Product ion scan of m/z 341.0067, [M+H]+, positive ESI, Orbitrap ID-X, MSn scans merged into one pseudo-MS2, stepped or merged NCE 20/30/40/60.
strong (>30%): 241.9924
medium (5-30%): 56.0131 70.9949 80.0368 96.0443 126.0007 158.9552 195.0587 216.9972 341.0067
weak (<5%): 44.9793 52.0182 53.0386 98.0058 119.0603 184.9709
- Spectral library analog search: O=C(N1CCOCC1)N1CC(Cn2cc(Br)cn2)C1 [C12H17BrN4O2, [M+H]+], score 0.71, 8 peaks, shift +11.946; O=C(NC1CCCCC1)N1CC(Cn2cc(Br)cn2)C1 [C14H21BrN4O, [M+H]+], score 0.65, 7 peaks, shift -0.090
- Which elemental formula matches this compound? C12H13BrN4OS
- Best-matching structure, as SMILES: Cc1ncsc1C(=O)N1CC(Cn2cc(Br)cn2)C1
